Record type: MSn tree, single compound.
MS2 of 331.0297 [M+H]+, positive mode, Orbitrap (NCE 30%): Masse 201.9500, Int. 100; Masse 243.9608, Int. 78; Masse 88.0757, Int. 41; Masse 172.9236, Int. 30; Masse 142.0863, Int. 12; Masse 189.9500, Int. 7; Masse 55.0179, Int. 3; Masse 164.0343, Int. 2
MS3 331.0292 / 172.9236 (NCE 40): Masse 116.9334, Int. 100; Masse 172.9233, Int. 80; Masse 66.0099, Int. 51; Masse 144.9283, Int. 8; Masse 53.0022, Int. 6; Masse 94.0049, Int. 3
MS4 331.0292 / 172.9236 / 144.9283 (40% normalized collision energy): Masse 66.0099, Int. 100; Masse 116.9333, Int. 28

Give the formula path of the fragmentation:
C12H16BrN2O4+, minus C7H14N2O2 gives C5H2BrO2+, minus CO gives C4H2BrO+
formula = C12H15BrN2O4
smiles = O=C(NCCC(=O)N1CCOCC1)c1ccc(Br)o1
name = 5-bromo-N-[3-(morpholin-4-yl)-3-oxopropyl]furan-2-carboxamide
